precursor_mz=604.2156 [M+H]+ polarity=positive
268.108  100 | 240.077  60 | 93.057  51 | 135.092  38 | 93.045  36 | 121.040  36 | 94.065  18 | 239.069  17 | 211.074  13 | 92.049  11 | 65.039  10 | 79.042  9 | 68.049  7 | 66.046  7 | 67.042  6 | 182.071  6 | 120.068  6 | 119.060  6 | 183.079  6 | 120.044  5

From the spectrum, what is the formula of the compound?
C32H28F3N5O4
MS2 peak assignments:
268.108 C15H14N3O2+; 240.077 C13H10N3O2+; 135.092 C8H11N2+; 94.065 C6H8N+; 92.049 C6H6N+
Which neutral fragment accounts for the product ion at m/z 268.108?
C17H15F3N2O2
Rings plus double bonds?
20
Can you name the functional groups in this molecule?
amide; benzene ring; pyridine; pyrimidine; trifluoromethyl
Connectivity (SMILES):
CCOc1ccc(-n2c(C(C)N(Cc3cccnc3)C(=O)Cc3ccc(OC(F)(F)F)cc3)nc3ncccc3c2=O)cc1
Instrument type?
Orbitrap ID-X, MSn scans merged into one pseudo-MS2
Energy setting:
NCE 20/30/40/60 merged
